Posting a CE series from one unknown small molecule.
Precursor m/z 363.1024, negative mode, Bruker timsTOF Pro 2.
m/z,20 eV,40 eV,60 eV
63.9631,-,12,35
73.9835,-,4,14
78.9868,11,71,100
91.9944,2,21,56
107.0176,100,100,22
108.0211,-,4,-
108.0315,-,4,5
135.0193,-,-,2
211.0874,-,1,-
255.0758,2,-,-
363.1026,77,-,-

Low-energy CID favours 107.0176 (C3H7O2S-), whereas high-energy CID favours 78.9868 (CH3O2S-).
adduct: [M-H]-
fragments: 107.0176 C3H7O2S-; 91.9944 C2H4O2S-; 78.9868 CH3O2S-; 73.9835 C2H2OS-; 63.9631 O2S-
formula: C17H20N2O5S
smiles: c1(C)ccc(Oc2ccc(NC(=O)C(C)S(C)(=O)=O)cn2)c(OC)c1
